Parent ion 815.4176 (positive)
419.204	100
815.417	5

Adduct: [2M+Na]+
Formula: C20H27F3N4O
Instrument: Bruker timsTOF Pro 2
Collision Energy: stepped 20/40/60 eV
Ccs: 260.8
